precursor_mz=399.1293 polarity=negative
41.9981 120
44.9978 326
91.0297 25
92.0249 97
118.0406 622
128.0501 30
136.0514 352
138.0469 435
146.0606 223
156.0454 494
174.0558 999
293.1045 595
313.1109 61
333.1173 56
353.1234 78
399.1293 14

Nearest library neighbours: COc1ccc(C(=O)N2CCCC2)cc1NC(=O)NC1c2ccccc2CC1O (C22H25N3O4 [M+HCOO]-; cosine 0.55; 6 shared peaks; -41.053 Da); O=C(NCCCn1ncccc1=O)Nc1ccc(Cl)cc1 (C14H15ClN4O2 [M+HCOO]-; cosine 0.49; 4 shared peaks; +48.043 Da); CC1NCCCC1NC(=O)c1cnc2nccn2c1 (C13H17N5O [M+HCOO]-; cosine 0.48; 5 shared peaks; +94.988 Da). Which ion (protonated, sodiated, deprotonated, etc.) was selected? [M+HCOO]-. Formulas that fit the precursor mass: C18H21ClF2N2O (+0.1 ppm), C12H19N8O3P (-1.9 ppm), C16H17F3N4O2 (+2.1 ppm), C15H22ClF3N2O2 (-3.1 ppm), C8H21F3N6O4S (+3.9 ppm); 41 CHNOPSFCl formulas within 5 ppm. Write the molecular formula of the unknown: C16H17F3N4O2. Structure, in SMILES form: O=C(NCc1nccn1CC(F)(F)F)NC1c2ccccc2CC1O. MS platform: Orbitrap ID-X. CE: NCE 15/20/60 merged.
